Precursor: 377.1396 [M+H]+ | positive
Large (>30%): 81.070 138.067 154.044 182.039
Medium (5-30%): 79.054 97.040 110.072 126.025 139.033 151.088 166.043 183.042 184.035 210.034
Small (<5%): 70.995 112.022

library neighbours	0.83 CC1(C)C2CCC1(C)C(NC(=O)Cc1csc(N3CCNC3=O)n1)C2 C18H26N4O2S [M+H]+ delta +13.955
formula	C16H20N6O3S
fragments	182.039 C7H8N3OS+; 154.044 C6H8N3S+; 138.067 C6H8N3O+
smiles	O=C(Cc1csc(N2CCNC2=O)n1)NC1CCC(c2ncno2)CC1
instrument	Bruker timsTOF Pro 2
collision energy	60 eV
ccs	198.5
